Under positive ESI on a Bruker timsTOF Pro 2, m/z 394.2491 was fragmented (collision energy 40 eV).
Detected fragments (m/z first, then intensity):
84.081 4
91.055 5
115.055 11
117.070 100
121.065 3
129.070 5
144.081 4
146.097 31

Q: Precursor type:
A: [M+H]+
Q: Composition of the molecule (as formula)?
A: C24H31N3O2
Q: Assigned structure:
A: COc1ccccc1CC(=O)N1CCC(NCc2cccc3c2CCNC3)CC1
Q: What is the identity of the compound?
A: 2-(2-methoxyphenyl)-1-(4-{[(1,2,3,4-tetrahydroisoquinolin-5-yl)methyl]amino}piperidin-1-yl)ethan-1-one
